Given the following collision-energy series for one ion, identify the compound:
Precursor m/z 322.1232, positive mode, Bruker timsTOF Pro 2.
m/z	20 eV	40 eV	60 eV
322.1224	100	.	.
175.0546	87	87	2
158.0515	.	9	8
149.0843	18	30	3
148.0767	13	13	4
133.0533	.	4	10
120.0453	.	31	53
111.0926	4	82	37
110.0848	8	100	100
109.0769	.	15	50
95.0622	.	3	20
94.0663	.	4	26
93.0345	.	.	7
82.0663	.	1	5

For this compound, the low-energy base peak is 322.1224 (C15H20N3O3S+) and the high-energy base peak is 110.0848 (C6H10N2+).
Question: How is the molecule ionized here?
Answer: [M+H]+
Question: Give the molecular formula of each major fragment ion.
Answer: 149.0843 C9H11NO+, 148.0767 C9H10NO+, 133.0533 C8H7NO+, 120.0453 C7H6NO+, 111.0926 C6H11N2+, 110.0848 C6H10N2+, 109.0769 C6H9N2+, 94.0663 C6H8N+
Question: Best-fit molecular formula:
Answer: C15H19N3O3S
Question: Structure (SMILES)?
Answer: c1(S(=O)(=O)N2CC(C)Oc3ccccc32)c(C)nn(C)c1C
